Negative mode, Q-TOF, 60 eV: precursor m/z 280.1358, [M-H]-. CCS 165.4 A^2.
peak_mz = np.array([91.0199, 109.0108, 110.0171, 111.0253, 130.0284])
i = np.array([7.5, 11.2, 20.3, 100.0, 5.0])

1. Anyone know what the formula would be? C15H20FNO3
2. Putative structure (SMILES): CCCOC1CCCN(C(=O)c2cc(F)ccc2O)C1
3. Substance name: 4-fluoro-2-(3-propoxypiperidine-1-carbonyl)phenol
